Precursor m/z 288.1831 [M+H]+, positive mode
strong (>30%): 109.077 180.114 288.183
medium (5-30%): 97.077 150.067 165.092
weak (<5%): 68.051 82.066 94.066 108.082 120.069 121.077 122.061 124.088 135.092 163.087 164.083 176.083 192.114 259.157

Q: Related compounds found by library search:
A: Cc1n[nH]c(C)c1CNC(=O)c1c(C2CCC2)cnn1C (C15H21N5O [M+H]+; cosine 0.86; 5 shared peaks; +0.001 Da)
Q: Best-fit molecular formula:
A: C15H21N5O
Q: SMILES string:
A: Cc1n[nH]c(C)c1CNC(=O)c1cnc(C(C)(C)C)nc1
Q: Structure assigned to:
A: 2-tert-butyl-N-[(3,5-dimethyl-1H-pyrazol-4-yl)methyl]pyrimidine-5-carboxamide
Q: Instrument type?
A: Bruker timsTOF Pro 2
Q: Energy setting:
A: stepped 20/40/60 eV
